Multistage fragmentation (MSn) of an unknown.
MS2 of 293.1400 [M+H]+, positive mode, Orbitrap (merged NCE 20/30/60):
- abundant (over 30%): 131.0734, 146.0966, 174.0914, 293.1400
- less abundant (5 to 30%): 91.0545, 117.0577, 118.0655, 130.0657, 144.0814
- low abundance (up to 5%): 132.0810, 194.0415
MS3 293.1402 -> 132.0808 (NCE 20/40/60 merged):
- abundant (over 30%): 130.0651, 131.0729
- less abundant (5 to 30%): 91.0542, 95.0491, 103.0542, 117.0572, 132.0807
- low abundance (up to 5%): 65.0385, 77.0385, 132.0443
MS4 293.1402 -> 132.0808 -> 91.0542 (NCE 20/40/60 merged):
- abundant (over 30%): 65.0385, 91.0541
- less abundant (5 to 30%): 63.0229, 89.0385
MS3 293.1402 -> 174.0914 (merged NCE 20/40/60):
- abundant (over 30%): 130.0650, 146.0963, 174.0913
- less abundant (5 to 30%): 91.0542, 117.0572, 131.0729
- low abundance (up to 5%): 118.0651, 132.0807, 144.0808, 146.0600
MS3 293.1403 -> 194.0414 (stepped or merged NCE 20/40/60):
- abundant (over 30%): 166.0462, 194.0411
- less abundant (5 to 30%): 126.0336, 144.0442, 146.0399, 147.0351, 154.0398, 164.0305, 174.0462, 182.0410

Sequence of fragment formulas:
C17H17N4O+ -(C8H7N3O)-> C9H10N+ -(C2H3N)-> C7H7+
C17H17N4O+ -(C6H5N3)-> C11H12NO+
Elemental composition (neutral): C17H16N4O
Elucidated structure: CC1Cc2ccccc2N1C(=O)Cn1nnc2ccccc21
